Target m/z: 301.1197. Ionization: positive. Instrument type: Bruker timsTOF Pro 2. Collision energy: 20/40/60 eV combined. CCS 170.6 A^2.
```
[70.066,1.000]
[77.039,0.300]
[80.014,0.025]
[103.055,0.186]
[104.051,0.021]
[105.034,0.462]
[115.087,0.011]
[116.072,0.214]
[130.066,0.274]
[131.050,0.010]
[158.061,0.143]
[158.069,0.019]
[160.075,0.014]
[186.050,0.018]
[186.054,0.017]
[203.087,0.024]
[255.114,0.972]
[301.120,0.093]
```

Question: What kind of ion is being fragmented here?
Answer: [M+H]+
Question: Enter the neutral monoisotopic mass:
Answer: 300.1110
Question: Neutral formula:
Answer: C16H16N2O4
Question: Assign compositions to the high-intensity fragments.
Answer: 255.114 C15H15N2O2+, 130.066 C9H8N+, 116.072 C5H10NO2+, 77.039 C6H5+, 70.066 C4H8N+
Question: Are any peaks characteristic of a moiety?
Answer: 77.039 = phenyl, 70.066 = pyrrolinium (proline/pyrrolidine immonium)
Question: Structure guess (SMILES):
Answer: O=C(O)C1CCCN1C(=O)Cc1cc(-c2ccccc2)on1
